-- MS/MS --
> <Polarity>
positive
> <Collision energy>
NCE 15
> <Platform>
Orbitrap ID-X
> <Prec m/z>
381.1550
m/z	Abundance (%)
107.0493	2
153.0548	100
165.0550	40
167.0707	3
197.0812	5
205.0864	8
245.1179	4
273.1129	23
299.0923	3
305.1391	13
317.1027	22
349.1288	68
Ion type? [M+H]+
Chemical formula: C19H24O8
Identify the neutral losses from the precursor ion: CH4O (methanol) to 349.1288
So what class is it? Benzene and substituted derivatives / Benzoic acids and derivatives
Substructures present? ester; ketone; phenol; alcohol; methoxy; benzene ring
Structure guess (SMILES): COC(=O)c1c(C)cc(OC2=C(C)C(=O)C(O)C(C)(OC)C2O)c(C)c1O
